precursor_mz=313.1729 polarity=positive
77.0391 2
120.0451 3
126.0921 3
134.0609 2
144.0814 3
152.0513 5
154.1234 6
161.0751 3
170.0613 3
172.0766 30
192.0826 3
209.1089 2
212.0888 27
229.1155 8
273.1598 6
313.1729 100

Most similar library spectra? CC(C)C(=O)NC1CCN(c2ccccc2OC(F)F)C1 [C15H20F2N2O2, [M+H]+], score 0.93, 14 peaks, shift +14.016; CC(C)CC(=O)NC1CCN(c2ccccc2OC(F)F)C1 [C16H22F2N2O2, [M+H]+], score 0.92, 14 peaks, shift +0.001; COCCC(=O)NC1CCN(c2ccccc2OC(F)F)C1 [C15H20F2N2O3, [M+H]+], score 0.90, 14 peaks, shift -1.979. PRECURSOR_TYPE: [M+H]+. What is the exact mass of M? 312.1649. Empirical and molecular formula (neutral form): C16H22F2N2O2. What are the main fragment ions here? 273.1598 C16H21N2O2+, 229.1155 C11H15F2N2O+, 212.0888 C11H12F2NO+, 154.1234 C9H16NO+, 126.0921 C7H12NO+. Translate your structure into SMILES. CCC(C)C(=O)NC1CCN(c2ccccc2OC(F)F)C1. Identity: N-{1-[2-(difluoromethoxy)phenyl]pyrrolidin-3-yl}-2-methylbutanamide. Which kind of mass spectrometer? Bruker timsTOF Pro 2. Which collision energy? 20/40/60 eV combined. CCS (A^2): 167.2.
